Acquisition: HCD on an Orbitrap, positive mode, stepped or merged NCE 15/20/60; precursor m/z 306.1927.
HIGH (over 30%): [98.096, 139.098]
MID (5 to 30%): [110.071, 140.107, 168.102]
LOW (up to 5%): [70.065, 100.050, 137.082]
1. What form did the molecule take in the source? [M+H]+
2. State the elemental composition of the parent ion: C15H24N5O2+
3. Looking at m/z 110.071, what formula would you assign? C5H8N3+
4. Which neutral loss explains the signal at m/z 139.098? C9H13NO2
5. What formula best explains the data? C15H23N5O2
6. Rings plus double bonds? 7
7. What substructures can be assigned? amide, pyrrolidine
8. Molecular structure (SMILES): CC(=O)NC1(C(=O)N2CCC(c3ncn[nH]3)C2)CCCCC1
